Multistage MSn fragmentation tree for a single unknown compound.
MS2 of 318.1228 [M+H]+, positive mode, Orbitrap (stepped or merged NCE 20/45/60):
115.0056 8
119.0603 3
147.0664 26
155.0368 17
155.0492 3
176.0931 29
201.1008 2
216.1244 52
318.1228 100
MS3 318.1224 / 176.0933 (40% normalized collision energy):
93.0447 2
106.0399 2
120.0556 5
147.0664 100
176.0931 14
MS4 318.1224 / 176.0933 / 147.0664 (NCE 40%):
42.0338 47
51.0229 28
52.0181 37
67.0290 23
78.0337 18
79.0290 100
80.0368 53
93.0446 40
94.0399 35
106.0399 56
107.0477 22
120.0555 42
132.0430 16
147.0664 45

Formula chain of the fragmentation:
C14H17ClN7+, minus C6H7ClN2 gives C8H10N5+, minus CH3N gives C7H7N4+
Give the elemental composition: C14H16ClN7
Annotation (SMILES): Cc1nc(N2CC(Cn3cc(Cl)cn3)C2)c2cnn(C)c2n1
